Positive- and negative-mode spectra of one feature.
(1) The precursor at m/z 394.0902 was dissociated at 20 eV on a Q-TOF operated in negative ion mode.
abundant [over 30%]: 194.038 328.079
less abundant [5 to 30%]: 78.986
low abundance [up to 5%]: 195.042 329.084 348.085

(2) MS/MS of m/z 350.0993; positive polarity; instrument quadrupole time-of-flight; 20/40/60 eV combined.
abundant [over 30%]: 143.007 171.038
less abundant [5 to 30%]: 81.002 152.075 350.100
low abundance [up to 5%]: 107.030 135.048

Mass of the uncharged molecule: 349.0920 from 394.0902 as [M+HCOO]-, 349.0920 from 350.0993 as [M+H]+.
formula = C15H21ClFNO3S
fragments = from the [M+H]+ precursor, 171.038 C9H9ClF+; 152.075 C5H14NO2S+; 81.002 CH5O2S+
smiles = C(CC(C)NC(=O)C(C)(C)c1ccc(Cl)cc1F)S(C)(=O)=O
name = 2-(4-chloro-2-fluorophenyl)-N-(4-methanesulfonylbutan-2-yl)-2-methylpropanamide
